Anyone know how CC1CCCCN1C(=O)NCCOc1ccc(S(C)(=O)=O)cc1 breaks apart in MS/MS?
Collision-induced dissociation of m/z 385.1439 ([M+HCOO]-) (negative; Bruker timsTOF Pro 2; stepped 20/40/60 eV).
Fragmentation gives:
mz=92.025 | ab=0.13
mz=108.021 | ab=0.18
mz=155.987 | ab=0.62
mz=171.010 | ab=0.65
mz=171.014 | ab=1.00 | assignment=C7H7O3S-
Ion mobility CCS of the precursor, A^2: 193.8
